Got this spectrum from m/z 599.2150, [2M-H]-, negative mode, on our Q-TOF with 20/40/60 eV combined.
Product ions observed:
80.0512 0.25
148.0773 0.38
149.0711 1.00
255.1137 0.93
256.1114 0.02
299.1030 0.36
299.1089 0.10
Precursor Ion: C32H31N4O8-
Formula: C16H16N2O4
Rdbe: 10
Groups: carboxylic acid; amide; benzene ring
Smiles: Cc1c[nH]cc1C(=O)N1CCOc2ccccc2C1C(=O)O
Name: 4-(4-methyl-1H-pyrrole-3-carbonyl)-2,3,4,5-tetrahydro-1,4-benzoxazepine-5-carboxylic acid
